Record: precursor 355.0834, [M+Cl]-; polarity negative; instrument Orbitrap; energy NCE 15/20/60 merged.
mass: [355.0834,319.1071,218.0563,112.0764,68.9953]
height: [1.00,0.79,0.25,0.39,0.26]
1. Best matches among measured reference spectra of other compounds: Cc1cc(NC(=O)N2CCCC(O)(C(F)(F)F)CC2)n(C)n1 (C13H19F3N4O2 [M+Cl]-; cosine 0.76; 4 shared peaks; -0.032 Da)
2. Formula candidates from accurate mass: C11H23ClF2N2O2S (+1.0 ppm), C10H23F2N2O3PS (+1.5 ppm), C14H16F4N2O2 (-2.5 ppm); 30 CHNOPSFCl formulas within 5 ppm
3. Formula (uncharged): C14H16F4N2O2
4. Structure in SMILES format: O=C(Nc1cccc(F)c1)N1CCC(C(O)C(F)(F)F)CC1
